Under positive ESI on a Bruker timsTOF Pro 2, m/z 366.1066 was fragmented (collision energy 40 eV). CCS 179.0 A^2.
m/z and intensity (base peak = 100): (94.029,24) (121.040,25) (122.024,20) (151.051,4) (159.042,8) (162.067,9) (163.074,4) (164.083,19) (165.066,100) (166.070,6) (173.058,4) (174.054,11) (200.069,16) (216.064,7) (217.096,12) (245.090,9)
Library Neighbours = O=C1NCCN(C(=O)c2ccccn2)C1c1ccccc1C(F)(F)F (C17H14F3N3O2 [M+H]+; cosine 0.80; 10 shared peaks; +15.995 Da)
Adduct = [M+H]+
Neutral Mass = 365.0987
Formula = C17H14F3N3O3
Fragments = 245.090 C11H12F3N2O+, 217.096 C10H12F3N2+, 216.064 C10H9F3NO+, 200.069 C10H9F3N+, 165.066 C8H9N2O2+, 159.042 C8H6F3+, 151.051 C7H7N2O2+, 94.029 C5H4NO+
Smiles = O=C1NCCN(C(=O)c2ncccc2O)C1c1ccc(C(F)(F)F)cc1
